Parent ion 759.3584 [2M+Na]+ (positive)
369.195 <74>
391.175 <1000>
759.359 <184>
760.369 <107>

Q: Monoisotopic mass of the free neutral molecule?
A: 368.1848
Q: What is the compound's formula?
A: C20H24N4O3
Q: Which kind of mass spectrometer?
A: Bruker timsTOF Pro 2
Q: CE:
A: 20 eV
Q: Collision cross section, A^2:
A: 255.2
